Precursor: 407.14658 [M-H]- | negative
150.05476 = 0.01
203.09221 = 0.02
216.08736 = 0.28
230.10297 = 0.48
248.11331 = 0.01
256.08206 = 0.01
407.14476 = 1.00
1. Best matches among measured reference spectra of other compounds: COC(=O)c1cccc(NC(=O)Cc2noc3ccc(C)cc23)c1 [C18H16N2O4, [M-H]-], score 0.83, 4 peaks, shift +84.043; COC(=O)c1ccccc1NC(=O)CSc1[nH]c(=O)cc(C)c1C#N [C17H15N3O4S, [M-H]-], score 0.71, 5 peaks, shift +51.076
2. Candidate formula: C20H20N6O4
3. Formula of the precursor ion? C20H19N6O4-
4. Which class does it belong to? Benzoic acids and derivatives
5. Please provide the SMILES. n1cc2c(=O)n(CC(=O)Nc3ccc(C(=O)OC)cc3)cnc2nc1N1CCCC1
6. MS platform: Orbitrap ID-X
7. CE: 20% (normalized)
